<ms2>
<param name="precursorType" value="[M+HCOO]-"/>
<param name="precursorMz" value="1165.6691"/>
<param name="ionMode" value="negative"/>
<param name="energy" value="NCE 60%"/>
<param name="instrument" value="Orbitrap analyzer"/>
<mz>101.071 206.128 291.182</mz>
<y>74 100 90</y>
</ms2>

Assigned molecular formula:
C62H84N14O6
Assigned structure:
CNC(C)C(=O)NC1CCCCC2CCC(C(=O)NC(c3ccccc3)c3cn(CCCCc4ccc(CCCCn5cc(C(NC(=O)C6CCC7CCCCC(NC(=O)C(C)NC)C(=O)N76)c6ccccc6)nn5)cc4)nn3)N2C1=O
